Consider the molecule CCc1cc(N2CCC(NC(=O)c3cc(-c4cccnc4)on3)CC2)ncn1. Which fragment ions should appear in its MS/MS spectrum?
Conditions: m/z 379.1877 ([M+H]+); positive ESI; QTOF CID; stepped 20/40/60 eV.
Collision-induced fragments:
136.087:36[C7H10N3+] 147.056:5[C8H7N2O+] 150.103:7[C8H12N3+] 162.103:5[C9H12N3+] 190.134:29[C11H16N3+] 218.116:5 233.140:73[C12H17N4O+] 379.188:100[C20H23N6O2+]
CCS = 204.2
